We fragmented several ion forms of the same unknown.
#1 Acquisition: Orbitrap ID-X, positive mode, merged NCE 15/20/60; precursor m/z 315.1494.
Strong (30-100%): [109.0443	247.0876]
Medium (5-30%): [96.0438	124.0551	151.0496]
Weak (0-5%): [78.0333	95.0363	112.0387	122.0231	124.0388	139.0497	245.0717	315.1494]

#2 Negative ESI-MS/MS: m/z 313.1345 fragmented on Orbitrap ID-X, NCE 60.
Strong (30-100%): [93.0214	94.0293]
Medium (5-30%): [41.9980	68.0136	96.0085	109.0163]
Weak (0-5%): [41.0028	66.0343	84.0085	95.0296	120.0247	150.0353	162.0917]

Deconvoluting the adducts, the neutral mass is 314.1421 from 315.1494 as [M+H]+, 314.1418 from 313.1345 as [M-H]-.
So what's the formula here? C18H19FN2O2
Fragmentation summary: from the [M-H]- precursor, 162.0917 C10H12NO-; 95.0296 C6H4F-; 94.0293 C5H4NO-; 93.0214 C5H3NO-; 41.9980 CNO-
Annotation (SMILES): O=C(NCc1ccc(F)cc1)c1ccnc(OC2CCCC2)c1
